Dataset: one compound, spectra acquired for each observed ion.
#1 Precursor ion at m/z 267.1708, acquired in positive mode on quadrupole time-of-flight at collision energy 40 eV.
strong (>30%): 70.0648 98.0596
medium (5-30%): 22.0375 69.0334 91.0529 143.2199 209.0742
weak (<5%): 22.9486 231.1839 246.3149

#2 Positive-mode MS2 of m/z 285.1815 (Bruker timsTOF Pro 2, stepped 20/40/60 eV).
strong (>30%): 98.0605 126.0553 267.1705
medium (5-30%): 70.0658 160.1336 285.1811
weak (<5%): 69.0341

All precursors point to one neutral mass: 284.1741 from 267.1708 as [M+H-H2O]+; 284.1742 from 285.1815 as [M+H]+.
FORMULA	C14H24N2O4
FRAGMENTS	from the [M+H]+ precursor, 267.1705 C14H23N2O3+, 160.1336 C8H18NO2+, 126.0553 C6H8NO2+, 98.0605 C5H8NO+, 70.0658 C4H8N+
SMILES	COCC1CN(C(=O)CN2CCCC2=O)CC(C)(C)O1
